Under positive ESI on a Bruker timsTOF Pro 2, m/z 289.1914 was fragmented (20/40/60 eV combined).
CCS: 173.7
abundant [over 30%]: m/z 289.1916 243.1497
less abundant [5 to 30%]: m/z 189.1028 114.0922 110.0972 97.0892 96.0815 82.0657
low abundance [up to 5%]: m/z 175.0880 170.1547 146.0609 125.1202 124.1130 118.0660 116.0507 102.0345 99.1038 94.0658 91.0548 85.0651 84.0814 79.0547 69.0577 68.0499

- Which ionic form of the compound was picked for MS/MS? [M+H]+
- So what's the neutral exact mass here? 288.1838
- Ion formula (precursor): C17H25N2O2+
- Exercise: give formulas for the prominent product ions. 243.1497 C15H19N2O+; 189.1028 C11H13N2O+; 146.0609 C9H8NO+; 114.0922 C6H12NO+; 110.0972 C7H12N+; 97.0892 C6H11N+; 96.0815 C6H10N+; 82.0657 C5H8N+
- Which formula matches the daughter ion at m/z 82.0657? C5H8N+
- Losses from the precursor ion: C2H6O (ethanol) to 243.1497
- Which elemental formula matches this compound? C17H24N2O2
- Total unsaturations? 7
- Functional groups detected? tertiary amine; nitrile; benzene ring; piperidine
- Which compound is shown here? 3-{2-[4-(ethoxymethyl)piperidin-1-yl]ethoxy}benzonitrile
- Structure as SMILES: CCOCC1CCN(CCOc2cccc(C#N)c2)CC1
